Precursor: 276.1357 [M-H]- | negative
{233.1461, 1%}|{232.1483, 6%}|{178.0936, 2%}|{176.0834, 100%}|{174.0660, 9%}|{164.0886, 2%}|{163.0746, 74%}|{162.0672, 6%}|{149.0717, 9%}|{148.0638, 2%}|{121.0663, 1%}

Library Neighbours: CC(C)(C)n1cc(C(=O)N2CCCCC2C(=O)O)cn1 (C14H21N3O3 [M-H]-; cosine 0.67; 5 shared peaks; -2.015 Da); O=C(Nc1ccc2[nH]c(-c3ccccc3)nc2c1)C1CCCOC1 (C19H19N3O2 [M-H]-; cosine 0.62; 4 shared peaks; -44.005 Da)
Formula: C14H19N3O3
Precursor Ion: C14H18N3O3-
Rdbe: 7
Smiles: COc1c(C)nc(C2CC2)nc1N1CCC(C(=O)O)C1
Instrument: Bruker timsTOF Pro 2
Collision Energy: 40 eV
Ccs: 174.0
